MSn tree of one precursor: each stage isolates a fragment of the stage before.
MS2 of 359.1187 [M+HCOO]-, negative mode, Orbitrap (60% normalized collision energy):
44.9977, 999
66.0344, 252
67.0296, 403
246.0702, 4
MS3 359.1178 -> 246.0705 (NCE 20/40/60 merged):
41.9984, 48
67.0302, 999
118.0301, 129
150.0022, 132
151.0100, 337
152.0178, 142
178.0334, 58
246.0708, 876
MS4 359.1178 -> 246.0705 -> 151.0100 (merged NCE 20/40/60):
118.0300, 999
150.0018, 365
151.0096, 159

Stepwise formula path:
C17H19N4O3S- -(C5H7NO2)-> C12H12N3OS- -(C5H7N2)-> C7H5NOS-
FORMULA: C16H18N4OS
SMILES: O=C(CC(c1ccsc1)n1cccc1)NCCn1cccn1
